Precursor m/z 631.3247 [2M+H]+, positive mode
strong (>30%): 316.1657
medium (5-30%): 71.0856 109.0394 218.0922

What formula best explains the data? C17H21N3O3. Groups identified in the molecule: ester, amide, benzene ring, pyrazole. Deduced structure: CCC(CC)C(=O)Oc1ccc(NC(=O)c2cnn(C)c2)cc1. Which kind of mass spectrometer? Bruker timsTOF Pro 2. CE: stepped 20/40/60 eV. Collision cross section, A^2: 259.2.
